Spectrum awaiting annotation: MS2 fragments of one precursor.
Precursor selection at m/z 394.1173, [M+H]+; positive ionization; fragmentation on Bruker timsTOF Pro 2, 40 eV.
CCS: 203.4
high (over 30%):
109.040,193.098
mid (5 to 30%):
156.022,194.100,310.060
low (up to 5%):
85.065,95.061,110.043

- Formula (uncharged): C18H20ClN3O5
- Elucidated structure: Cc1c(C(=O)Nc2ccc(OCC(=O)O)c(Cl)c2)cnn1C1CCOCC1
